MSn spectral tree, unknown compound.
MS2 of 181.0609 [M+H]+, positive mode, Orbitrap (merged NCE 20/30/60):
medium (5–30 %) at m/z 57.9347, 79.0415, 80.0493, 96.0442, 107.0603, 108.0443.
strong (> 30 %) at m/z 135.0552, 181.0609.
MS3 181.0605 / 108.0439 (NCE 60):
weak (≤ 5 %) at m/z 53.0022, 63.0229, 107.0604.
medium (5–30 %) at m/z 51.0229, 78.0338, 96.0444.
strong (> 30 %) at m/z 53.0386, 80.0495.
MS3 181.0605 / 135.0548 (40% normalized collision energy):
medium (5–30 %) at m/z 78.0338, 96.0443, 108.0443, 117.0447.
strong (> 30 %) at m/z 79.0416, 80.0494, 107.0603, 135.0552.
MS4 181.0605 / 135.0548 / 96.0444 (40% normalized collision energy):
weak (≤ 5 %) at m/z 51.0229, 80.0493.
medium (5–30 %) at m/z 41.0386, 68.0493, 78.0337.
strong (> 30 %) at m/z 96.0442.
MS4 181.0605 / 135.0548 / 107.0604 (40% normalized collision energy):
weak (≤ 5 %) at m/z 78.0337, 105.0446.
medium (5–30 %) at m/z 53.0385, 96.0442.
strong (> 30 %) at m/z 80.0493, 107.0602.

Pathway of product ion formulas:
C8H9N2O3+, minus C2H3NO2 gives C6H6NO+
C8H9N2O3+, minus CH2O2 gives C7H7N2O+, minus C2HN gives C5H6NO+
C8H9N2O3+, minus CH2O2 gives C7H7N2O+, minus CO gives C6H7N2+
formula	C8H8N2O3
smiles	C(=O)(O)CNC(=O)c1cccnc1
name	Nicotinuric acid
